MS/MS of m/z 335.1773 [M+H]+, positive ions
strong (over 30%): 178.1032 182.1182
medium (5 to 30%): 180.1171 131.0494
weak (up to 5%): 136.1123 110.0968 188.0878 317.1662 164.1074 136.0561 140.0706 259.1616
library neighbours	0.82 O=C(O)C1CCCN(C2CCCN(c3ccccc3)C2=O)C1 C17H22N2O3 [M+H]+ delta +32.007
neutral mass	334.1693
candidate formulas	C20H27ClO2 (+0.2 ppm), C18H23FN2O3 (+2.3 ppm), C13H21F3N6O (-8.6 ppm), C23H23FO (-9.8 ppm); 40 CHNOPSFCl formulas within 10 ppm
formula	C18H23FN2O3
fragments	180.1171 C11H15FN+; 178.1032 C11H13FN+; 131.0494 C9H7O+
smiles	Cc1cc(F)ccc1N1CCCC(N2CCCC(C(=O)O)C2)C1=O
instrument	Bruker timsTOF Pro 2
collision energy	40 eV
ccs	178.2
